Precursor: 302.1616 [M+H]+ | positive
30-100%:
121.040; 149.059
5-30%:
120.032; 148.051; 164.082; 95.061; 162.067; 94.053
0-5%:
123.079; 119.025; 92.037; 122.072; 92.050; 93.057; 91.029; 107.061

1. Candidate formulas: C15H19N5O2 (+1.5 ppm), C9H25Cl2N7 (-1.7 ppm), C12H20FN5O3 (-2.3 ppm), C7H24ClN9S (-6.9 ppm), C8H24FN7S2 (+8.2 ppm); 23 CHNOPSFCl formulas within 10 ppm
2. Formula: C15H19N5O2
3. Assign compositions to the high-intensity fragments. 164.082 C8H10N3O+, 162.067 C8H8N3O+, 148.051 C7H6N3O+, 121.040 C6H5N2O+, 119.025 C6H3N2O+, 95.061 C5H7N2+, 94.053 C5H6N2+, 92.037 C5H4N2+
4. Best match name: 1-[6-(dimethylamino)pyridin-3-yl]-3-[(2-methoxypyridin-3-yl)methyl]urea
5. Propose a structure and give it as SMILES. COc1ncccc1CNC(=O)Nc1ccc(N(C)C)nc1
6. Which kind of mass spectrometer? Bruker timsTOF Pro 2
7. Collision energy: 60 eV
8. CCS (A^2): 178.0
